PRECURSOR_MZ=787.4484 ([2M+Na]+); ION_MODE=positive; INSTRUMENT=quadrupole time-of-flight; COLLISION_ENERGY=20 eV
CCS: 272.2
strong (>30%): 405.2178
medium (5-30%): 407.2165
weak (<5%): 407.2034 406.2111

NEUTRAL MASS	382.2290
FORMULA	C20H34N2O3S
FRAGMENTS	405.2178 C20H34N2NaO3S+
RDBE	5
